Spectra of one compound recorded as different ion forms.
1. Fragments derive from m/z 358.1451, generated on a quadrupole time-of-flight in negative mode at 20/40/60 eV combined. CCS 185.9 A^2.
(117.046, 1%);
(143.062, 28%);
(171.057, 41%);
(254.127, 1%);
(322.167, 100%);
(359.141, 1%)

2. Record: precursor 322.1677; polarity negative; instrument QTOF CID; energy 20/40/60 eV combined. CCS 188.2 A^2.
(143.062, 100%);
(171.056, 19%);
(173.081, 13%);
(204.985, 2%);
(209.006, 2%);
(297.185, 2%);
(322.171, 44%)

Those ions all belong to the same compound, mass 323.1757 from 358.1451 as [M+Cl]-, 323.1750 from 322.1677 as [M-H]-.
1. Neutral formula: C18H21N5O
2. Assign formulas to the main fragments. from the [M-H]- precursor, 171.056 C10H7N2O-, 143.062 C9H7N2-
3. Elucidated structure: O=C(CCc1nc2ccccc2[nH]1)N1CCCC(n2cccn2)C1
